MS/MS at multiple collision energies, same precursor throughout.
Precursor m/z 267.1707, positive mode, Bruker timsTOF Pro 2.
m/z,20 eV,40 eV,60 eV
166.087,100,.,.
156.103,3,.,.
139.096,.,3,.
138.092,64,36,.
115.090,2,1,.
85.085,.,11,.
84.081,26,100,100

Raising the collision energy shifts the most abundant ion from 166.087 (C9H12NO2+) to 84.081 (C5H10N+).
{"adduct": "[M+H-H2O]+", "formula": "C14H24N2O4", "smiles": "CC(C)(C)C(=O)NCCC(=O)N1CCCCC1C(=O)O"}
